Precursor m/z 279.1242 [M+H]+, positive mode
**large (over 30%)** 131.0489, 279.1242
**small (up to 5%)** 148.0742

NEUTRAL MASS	278.1168
CANDIDATE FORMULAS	C16H14N4O (+0.6 ppm), C8H15F5N4O (+1.2 ppm), C16H22S2 (+2.3 ppm); 9 CHNOPSFCl formulas within 5 ppm
FORMULA	C16H14N4O
SMILES	c1cc(CNc2cnc3n[nH]c(C)c3c2)cc2ccoc12
INSTRUMENT	Orbitrap ID-X
COLLISION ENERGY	NCE 20
